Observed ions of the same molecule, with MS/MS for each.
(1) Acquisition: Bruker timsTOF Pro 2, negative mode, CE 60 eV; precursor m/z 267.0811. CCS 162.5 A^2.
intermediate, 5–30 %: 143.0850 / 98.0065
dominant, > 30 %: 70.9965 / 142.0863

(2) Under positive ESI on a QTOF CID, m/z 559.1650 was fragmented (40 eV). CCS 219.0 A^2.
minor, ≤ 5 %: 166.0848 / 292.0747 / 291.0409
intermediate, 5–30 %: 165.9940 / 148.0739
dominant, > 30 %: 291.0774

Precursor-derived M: 268.0884 from 267.0811 as [M-H]-, 268.0879 from 559.1650 as [2M+Na]+.
1. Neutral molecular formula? C12H16N2O3S
2. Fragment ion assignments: from the [M-H]- precursor, 142.0863 C7H12NO2-; 98.0065 C4H4NS-
3. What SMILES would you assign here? O=C(O)CC1CCCCN1C(=O)Cc1cscn1
